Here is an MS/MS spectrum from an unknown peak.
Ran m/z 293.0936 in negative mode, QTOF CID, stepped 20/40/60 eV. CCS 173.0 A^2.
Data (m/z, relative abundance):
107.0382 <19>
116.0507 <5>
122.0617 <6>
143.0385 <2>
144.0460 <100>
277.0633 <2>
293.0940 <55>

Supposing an [M-H]- ion, M works out to 293.0936 + 1.0073 = 294.1009 Da.
Note: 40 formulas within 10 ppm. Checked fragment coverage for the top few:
C10H14N8OS -0.9 ppm, 100%
C17H14N2O3 +1.5 ppm, 100%
C14H15FN2O4 -2.4 ppm, 100%
C12H15ClN6O +4.4 ppm, 100%
C11H15N6O2P +5.0 ppm, 100%
Coverage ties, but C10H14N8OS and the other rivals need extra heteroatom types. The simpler C17H14N2O3 is right (+1.5 ppm; RDBE 12).
Observed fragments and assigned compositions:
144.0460 C9H6NO-, loss of C8H7NO2
122.0617 C7H8NO-, loss of C10H5NO2
116.0507 C8H6N-, loss of C9H7NO3
107.0382 C6H5NO-, loss of C11H8NO2
For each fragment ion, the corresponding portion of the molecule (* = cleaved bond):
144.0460 *c1c[nH]c(=O)c2ccccc12
122.0617 *Nc1cccc(OC)c1
107.0382 *Nc1cccc(O*)c1
Result: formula C17H14N2O3, SMILES COc1cccc(NC(=O)c2c[nH]c(=O)c3ccccc23)c1
